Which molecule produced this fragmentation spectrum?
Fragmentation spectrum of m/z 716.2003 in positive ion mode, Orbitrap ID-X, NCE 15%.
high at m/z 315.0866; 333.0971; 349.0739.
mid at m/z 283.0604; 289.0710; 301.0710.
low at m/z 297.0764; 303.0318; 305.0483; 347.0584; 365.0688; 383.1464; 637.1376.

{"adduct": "[M+NH4]+", "formula": "C34H34O14S", "smiles": "COC(=O)CC1CC2(SC34CC(CC(=O)OC)OC(C)C3(O)C(=O)c3c(O)cccc3C4=O)C(=O)c3cccc(O)c3C(=O)C2(O)C(C)O1", "name": "(-)-BE-52440A"}
